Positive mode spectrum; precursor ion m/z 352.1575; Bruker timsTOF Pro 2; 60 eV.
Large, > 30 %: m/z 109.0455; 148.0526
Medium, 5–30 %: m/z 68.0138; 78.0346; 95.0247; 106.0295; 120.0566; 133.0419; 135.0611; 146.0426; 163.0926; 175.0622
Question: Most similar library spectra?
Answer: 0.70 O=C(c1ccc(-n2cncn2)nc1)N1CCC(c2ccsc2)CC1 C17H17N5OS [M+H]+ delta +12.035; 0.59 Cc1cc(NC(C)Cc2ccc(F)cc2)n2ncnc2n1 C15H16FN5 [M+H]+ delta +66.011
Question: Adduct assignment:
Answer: [M+H]+
Question: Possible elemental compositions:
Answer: C19H18FN5O (+2.0 ppm), C20H27Cl2N (-5.2 ppm), C14H18F5N5 (+5.7 ppm), C15H24ClF2N3O2 (-6.5 ppm), C21H21NO4 (+9.0 ppm); 54 CHNOPSFCl formulas within 10 ppm
Question: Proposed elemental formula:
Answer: C19H18FN5O
Question: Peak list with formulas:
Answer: 175.0622 C8H7N4O+; 163.0926 C11H12F+; 135.0611 C9H8F+; 133.0419 C7H5N2O+; 109.0455 C7H6F+; 106.0295 C6H4NO+; 68.0138 C3H2NO+
Question: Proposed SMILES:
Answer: O=C(c1ccc(-n2cncn2)nc1)N1CCC(Cc2ccc(F)cc2)C1
